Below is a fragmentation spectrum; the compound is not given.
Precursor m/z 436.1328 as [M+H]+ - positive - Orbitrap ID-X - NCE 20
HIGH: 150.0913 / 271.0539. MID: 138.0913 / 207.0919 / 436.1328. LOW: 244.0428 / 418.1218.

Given [M+H]+, one obtains M = 436.1328 - 1.0073 = 435.1255 Da.
Mass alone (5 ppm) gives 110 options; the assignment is C23H21N3O4S, error +0.6 ppm, RDBE 15.
Taking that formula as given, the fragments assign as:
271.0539 C14H11N2O2S+, loss of C9H11NO2
207.0919 C14H11N2+, loss of C9H11NO4S
150.0913 C9H12NO+, loss of C14H10N2O3S
138.0913 C8H12NO+, loss of C15H10N2O3S
Annotation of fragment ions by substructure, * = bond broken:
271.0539 *CN1N=C(c2ccccc2)c2ccccc2S1(=O)=O
150.0913 *CC(=O)Nc1cc(C)ccc1*
138.0913 *Nc1cc(C)ccc1OC
What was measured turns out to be COc1ccc(C)cc1NC(=O)CN1N=C(c2ccccc2)c2ccccc2S1(=O)=O, i.e. C23H21N3O4S.
